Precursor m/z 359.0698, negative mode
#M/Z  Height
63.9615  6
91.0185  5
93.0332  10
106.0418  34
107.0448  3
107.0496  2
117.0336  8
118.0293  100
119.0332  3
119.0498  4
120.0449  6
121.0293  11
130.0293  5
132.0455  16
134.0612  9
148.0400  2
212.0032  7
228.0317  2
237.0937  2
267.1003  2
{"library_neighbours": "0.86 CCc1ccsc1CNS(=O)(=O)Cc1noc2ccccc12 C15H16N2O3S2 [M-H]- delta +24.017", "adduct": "[M-H]-", "candidate_formulas": "C10H19ClFN4O5P (+1.4 ppm), C9H17F5N2O5S (-2.1 ppm), C17H16N2O5S (-2.5 ppm), C10H16N8O3S2 (-4.4 ppm), C11H18F2N2O7S (-8.9 ppm); 136 CHNOPSFCl formulas within 10 ppm", "formula": "C17H16N2O5S", "fragments": "132.0455 C8H6NO-, 121.0293 C7H5O2-, 118.0293 C7H4NO-, 106.0418 C7H6O-, 93.0332 C6H5O-", "smiles": "c1(C(C)NS(=O)(=O)Cc2noc3ccccc23)ccc2c(c1)OCO2", "instrument": "Bruker timsTOF Pro 2", "collision_energy": "40 eV", "ccs": "178.9"}
